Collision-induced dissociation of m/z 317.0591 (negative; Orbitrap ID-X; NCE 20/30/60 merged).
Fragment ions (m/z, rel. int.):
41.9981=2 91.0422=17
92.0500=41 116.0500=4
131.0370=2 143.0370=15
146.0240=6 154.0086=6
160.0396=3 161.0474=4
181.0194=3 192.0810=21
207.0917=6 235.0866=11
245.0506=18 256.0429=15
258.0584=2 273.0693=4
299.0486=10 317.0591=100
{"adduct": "[M-H]-", "neutral_mass": "318.0674", "precursor_ion": "C15H13N2O4S-", "fragments": "256.0429 C14H10NO2S-, 92.0500 C6H6N-, 91.0422 C6H5N-", "diagnostic_ions": "41.9981 = cyanate", "formula": "C15H14N2O4S", "rdbe": "10", "class": "Phenylpropanoids and polyketides > Cinnamic acids and derivatives", "groups": "amide, aniline nitrogen, sulfonamide, benzene ring", "smiles": "c1ccc(C=CC(=O)NO)cc1S(=O)(=O)Nc1ccccc1", "name": "Belinostat"}
